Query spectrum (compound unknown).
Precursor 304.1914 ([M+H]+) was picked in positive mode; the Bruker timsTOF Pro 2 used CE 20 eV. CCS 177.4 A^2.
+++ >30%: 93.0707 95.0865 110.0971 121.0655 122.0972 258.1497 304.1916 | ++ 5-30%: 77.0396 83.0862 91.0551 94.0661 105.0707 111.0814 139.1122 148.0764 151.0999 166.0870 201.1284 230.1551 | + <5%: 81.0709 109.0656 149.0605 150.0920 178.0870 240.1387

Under [M+H]+, neutral M equals 304.1914 - 1.0073 = 303.1841 Da.
Against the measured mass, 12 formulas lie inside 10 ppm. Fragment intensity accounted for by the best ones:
C11H25N7OS 0.0 ppm, 90%
C18H25NO3 +2.2 ppm, 99%
C12H26N5O2P +5.6 ppm, 97%
C11H22FN7O2 +7.3 ppm, 96%
C13H23F2N5O -9.7 ppm, 84%
Consensus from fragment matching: C18H25NO3 (+2.2 ppm error, RDBE 7).
The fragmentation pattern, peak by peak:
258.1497 C16H20NO2+, loss of ethanol (C2H6O)
230.1551 C15H20NO+, loss of C3H6O2
122.0972 C8H12N+, loss of C10H14O3
121.0655 C8H9O+, loss of C10H17NO2
110.0971 C7H12N+, loss of C11H14O3
95.0865 C7H11+, loss of C11H15NO3
93.0707 C7H9+, loss of C11H17NO3
Which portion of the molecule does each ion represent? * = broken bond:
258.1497 *C1CC(NC(=O)COc2ccccc2C)C12CCC2
121.0655 *COc1ccccc1C
110.0971 *NC1CC(*)C12CCC2
95.0865 *C1CC(*)C12CCC2
The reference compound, CCOC1CC(NC(=O)COc2ccccc2C)C12CCC2, has the formula C18H25NO3.
